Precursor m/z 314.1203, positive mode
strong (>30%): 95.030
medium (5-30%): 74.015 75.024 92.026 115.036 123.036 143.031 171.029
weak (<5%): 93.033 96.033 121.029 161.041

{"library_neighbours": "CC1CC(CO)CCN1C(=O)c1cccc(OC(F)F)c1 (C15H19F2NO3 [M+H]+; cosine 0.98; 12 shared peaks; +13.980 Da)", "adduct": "[M+H]+", "neutral_mass": "313.1126", "candidate_formulas": "C15H17F2NO4 (+1.5 ppm), C12H22Cl2FN3O (+2.0 ppm), C11H24NO5PS (+5.6 ppm), C14H15N7S (+6.6 ppm), C9H20ClN5O5 (-7.3 ppm); 41 CHNOPSFCl formulas within 10 ppm", "formula": "C15H17F2NO4", "fragments": "143.031 C7H5F2O+, 121.029 C7H5O2+, 115.036 C6H5F2+, 95.030 C6H4F+, 92.026 C6H4O+, 74.015 C6H2+", "smiles": "FC(F)Oc1cccc(C(=O)N2CCC(C(=O)OC)CC2)c1", "instrument": "Bruker timsTOF Pro 2", "collision_energy": "60 eV", "ccs": "168.6"}
